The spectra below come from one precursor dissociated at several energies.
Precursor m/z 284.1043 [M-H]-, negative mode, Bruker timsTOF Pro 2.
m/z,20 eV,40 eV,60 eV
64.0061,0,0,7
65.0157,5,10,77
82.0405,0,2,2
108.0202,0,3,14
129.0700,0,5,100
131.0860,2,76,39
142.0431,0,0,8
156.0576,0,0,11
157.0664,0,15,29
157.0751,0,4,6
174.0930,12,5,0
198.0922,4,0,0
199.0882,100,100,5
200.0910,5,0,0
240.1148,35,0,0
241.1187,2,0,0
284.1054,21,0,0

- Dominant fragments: 240.1148 C14H14N3O-; 174.0930 C11H12NO-; 157.0664 C11H9O-; 131.0860 C10H11-; 129.0700 C10H9-; 108.0202 C4H2N3O-; 65.0157 C3HN2-
- Formula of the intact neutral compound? C15H15N3O3
- SMILES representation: Cc1cccc(C2CC2C(=O)Nc2cc(C(=O)O)[nH]n2)c1
